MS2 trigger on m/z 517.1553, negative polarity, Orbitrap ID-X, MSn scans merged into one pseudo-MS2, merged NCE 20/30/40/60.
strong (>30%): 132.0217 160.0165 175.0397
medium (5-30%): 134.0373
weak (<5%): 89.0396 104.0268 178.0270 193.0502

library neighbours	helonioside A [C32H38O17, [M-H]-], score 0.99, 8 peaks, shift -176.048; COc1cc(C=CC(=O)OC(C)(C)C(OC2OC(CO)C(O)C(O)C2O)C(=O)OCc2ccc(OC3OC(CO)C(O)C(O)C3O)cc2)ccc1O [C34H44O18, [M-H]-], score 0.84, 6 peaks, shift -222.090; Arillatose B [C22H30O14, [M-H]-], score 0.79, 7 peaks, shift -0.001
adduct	[M-H]-
candidate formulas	C16H30F3N8O2PS2 (+0.6 ppm), C18H30Cl2F2N6O5 (+0.6 ppm), C22H30O14 (-1.9 ppm), C13H30ClF3N8O6S (-4.6 ppm); 249 CHNOPSFCl formulas within 5 ppm
formula	C22H30O14
np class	Shikimates and Phenylpropanoids > Phenylpropanoids (C6-C3) > Cinnamic acids and derivatives
smiles	COc1cc(C=CC(=O)OC2C(O)C(CO)OC2(CO)OC2OC(CO)C(O)C(O)C2O)ccc1O
name	Sibiricose A5
reported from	Polygala tenuifolia, Polygala sibirica and 1 more
